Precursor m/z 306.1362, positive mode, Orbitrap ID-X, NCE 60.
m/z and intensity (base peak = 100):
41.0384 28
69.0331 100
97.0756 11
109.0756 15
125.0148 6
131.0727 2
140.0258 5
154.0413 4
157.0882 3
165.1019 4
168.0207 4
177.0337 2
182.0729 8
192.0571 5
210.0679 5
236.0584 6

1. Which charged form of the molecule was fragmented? [M+H]+
2. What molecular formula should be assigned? C16H20ClN3O
3. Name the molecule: N-(5-chloro-2-methylphenyl)-3-(3,5-dimethyl-1H-pyrazol-1-yl)-2-methylpropanamide
4. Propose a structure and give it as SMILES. Cc1cc(C)n(CC(C)C(=O)Nc2cc(Cl)ccc2C)n1
